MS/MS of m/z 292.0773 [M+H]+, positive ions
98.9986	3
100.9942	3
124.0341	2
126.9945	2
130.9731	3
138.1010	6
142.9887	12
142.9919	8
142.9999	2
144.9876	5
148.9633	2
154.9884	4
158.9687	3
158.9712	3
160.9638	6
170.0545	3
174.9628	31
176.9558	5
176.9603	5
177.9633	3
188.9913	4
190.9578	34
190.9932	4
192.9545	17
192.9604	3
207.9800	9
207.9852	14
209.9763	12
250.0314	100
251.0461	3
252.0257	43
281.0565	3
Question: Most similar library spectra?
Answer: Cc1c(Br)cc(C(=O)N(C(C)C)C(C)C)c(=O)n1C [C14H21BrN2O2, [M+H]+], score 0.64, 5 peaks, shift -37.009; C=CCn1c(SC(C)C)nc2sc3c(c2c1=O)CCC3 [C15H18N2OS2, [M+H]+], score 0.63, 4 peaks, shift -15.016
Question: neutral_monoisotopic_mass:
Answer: 291.0696
Question: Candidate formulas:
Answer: C9H12F2N5O2P (+1.2 ppm), C12H18ClNO3S (+1.5 ppm), C9H19ClFNO4S (-2.4 ppm), C10H9N7O4 (-5.4 ppm), C9H17Cl2F2N3O (-5.7 ppm); 46 CHNOPSFCl formulas within 10 ppm
Question: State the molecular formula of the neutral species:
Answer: C12H18ClNO3S
Question: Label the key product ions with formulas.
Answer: 250.0314 C9H13ClNO3S+, 190.9578 C6H4ClO3S+, 174.9628 C6H4ClO2S+
Question: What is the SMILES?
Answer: CCCNS(=O)(=O)c1cc(Cl)ccc1OCCC
Question: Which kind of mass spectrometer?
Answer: Bruker timsTOF Pro 2
Question: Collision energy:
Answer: 20 eV
Question: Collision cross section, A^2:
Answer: 161.3
